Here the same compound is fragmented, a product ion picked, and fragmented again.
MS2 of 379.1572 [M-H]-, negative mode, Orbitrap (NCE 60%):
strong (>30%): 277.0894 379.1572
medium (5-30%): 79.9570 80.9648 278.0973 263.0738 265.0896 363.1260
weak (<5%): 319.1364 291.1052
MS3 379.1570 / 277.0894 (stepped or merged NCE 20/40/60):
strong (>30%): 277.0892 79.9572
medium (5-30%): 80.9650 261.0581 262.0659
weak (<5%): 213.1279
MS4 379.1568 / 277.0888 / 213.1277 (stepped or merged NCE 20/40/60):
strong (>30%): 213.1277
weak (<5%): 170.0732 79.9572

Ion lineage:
C20H27O5S-, minus C5H10O2 gives C15H17O3S-
Chemical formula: C20H28O5S
Chemotaxonomic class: Lipids and lipid-like molecules > Prenol lipids > Diterpenoids
Molecular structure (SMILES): CC(C)c1cc2c(cc1S(=O)(=O)O)C1(C)CCCC(C)(C(=O)O)C1CC2
Common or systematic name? Ecabet
